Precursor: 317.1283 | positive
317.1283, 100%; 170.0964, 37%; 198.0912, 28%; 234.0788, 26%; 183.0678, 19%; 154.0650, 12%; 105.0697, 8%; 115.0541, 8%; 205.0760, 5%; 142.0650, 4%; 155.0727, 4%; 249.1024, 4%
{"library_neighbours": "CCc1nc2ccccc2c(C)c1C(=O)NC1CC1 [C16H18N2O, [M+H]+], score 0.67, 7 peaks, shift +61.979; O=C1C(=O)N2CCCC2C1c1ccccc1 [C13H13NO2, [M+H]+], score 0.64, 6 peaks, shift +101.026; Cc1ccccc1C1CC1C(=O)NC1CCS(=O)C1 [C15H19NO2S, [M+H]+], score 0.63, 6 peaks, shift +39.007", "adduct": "[M+H]+", "formula": "C20H16N2O2", "name": "3-(2,4-dimethylphenyl)-2-(2-furyl)-4(3H)-quinazolinone", "smiles": "Cc1ccc(-n2c(-c3ccco3)nc3ccccc3c2=O)c(C)c1", "instrument": "Orbitrap ID-X, MSn scans merged into one pseudo-MS2", "collision_energy": "merged NCE 20/40/60"}
